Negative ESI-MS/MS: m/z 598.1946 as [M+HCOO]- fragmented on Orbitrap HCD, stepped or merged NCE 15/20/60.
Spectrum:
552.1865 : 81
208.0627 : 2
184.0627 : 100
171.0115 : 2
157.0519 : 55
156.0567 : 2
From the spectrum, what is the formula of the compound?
C26H23F4N9O
Elemental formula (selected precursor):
C27H24F4N9O3-
Major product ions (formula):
552.1865 C26H22F4N9O-; 184.0627 C9H6N5-; 157.0519 C8H5N4-
Likely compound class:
Pyridines and derivatives / Pyridinecarboxylic acids and derivatives
Translate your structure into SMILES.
N#CCC1(n2cc(-c3ncnc4[nH]ccc34)cn2)CN(C2CCN(C(=O)c3ccnc(C(F)(F)F)c3F)CC2)C1
Substance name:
Itacitinib
